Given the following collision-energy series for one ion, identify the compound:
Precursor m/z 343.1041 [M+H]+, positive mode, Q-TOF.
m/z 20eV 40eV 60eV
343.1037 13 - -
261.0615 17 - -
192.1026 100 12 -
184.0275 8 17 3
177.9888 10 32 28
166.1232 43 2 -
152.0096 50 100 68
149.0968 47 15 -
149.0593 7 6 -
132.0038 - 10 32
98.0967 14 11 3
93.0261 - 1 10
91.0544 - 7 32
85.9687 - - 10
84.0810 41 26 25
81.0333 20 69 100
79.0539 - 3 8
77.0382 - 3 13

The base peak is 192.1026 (C11H14NO2+) when the collision energy is low and 81.0333 (C5H5O+) when it is high.
Which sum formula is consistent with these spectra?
C14H16F2N4O2S
Exam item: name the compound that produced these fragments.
N-[5-(difluoromethyl)-1,3,4-thiadiazol-2-yl]-2-(furan-2-yl)-4-methylpiperidine-1-carboxamide
Report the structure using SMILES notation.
CC1CCN(C(=O)Nc2nnc(C(F)F)s2)C(c2ccco2)C1
